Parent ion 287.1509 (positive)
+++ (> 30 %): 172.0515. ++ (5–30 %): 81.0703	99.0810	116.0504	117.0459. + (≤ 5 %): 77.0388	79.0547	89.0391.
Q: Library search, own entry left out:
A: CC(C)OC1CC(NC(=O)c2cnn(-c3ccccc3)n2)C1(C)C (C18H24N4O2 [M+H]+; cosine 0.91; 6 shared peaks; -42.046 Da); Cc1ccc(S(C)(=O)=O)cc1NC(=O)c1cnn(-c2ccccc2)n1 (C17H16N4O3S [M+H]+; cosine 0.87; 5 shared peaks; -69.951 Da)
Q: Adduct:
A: [M+H]+
Q: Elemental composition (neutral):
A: C15H18N4O2
Q: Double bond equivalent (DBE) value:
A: 9
Q: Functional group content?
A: amide, benzene ring
Q: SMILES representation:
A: CC(NC(=O)c1cnn(-c2ccccc2)n1)C1CCCO1
Q: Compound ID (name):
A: N-[1-(oxolan-2-yl)ethyl]-2-phenyl-2H-1,2,3-triazole-4-carboxamide
Q: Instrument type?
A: Bruker timsTOF Pro 2
Q: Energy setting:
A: 40 eV
Q: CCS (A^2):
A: 167.9
